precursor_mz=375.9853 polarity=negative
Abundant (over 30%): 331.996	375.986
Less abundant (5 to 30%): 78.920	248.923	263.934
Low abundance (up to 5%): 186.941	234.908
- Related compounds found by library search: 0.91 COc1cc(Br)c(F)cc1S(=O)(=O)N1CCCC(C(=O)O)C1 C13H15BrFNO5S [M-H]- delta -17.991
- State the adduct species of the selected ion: [M-H]-
- What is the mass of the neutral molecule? 376.9933
- Identify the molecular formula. C13H16BrNO5S
- Which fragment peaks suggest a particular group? 78.920 = bromide
- Top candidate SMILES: O=C(O)C1CCCN(S(=O)(=O)c2cc(Br)cc(OC)c2)C1
- Which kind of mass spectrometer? Bruker timsTOF Pro 2
- Energy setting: 20/40/60 eV combined
- Collision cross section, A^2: 170.4
